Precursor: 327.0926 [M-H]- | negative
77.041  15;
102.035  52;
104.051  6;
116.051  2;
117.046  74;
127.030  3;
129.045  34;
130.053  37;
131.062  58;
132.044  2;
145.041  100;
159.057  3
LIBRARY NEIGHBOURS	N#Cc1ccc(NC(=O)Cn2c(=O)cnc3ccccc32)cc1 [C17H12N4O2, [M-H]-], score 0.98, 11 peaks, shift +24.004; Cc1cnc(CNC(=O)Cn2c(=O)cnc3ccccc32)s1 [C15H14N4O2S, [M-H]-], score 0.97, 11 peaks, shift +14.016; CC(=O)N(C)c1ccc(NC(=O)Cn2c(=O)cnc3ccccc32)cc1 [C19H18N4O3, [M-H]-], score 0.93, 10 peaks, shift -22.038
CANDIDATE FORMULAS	C16H16N4O2S (+1.5 ppm), C15H18ClFN2O3 (+2.7 ppm), C9H16F3N6O2P (-7.8 ppm); 72 CHNOPSFCl formulas within 10 ppm
FORMULA	C16H16N4O2S
FRAGMENTS	159.057 C9H7N2O-; 145.041 C8H5N2O-; 131.062 C8H7N2-; 130.053 C8H6N2-; 127.030 C8H3N2-; 117.046 C7H5N2-
SMILES	c1(CC)cnc(CNC(=O)Cn2c(=O)cnc3ccccc32)s1
INSTRUMENT	Bruker timsTOF Pro 2
COLLISION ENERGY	60 eV
CCS	175.6
